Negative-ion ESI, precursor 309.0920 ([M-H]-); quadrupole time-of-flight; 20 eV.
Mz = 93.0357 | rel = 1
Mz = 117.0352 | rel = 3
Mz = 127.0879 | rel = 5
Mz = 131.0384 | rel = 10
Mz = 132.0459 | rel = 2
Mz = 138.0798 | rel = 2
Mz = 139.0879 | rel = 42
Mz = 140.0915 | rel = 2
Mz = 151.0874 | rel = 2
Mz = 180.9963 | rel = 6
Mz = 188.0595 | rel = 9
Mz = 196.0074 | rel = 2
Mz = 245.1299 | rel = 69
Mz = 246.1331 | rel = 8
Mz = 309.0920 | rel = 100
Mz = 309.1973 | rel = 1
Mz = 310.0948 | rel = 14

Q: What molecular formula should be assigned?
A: C14H18N2O4S
Q: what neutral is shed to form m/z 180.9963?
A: C6H12N2O
Q: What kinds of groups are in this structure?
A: amide, sulfonamide, benzene ring, furan
Q: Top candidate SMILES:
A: CCC(C)C(NS(=O)(=O)c1cc2ccccc2o1)C(N)=O
Q: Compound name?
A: 2-(1-benzofuran-2-sulfonamido)-3-methylpentanamide
